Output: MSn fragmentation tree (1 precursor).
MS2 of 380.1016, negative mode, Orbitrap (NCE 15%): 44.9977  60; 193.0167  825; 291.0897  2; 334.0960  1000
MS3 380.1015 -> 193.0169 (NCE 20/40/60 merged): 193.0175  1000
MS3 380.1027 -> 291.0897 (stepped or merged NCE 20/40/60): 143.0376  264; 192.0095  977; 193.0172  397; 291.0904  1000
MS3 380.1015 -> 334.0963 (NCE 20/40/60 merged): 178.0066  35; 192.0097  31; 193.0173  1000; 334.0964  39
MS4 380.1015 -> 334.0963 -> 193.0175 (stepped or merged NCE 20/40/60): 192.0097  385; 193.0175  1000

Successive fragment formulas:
C17H19ClN3O5- -(C8H13NO4)-> C9H6ClN2O-
C17H19ClN3O5- -(C2H3NO3)-> C15H16ClN2O2-
C17H19ClN3O5- -(CH2O2)-> C16H17ClN3O3- -(C7H11NO2)-> C9H6ClN2O-
Q: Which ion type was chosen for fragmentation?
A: [M+HCOO]-
Q: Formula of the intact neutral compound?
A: C16H18ClN3O3
Q: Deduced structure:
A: O=C(Nc1cc(-c2cccc(Cl)c2)on1)NC1CCC(O)CC1
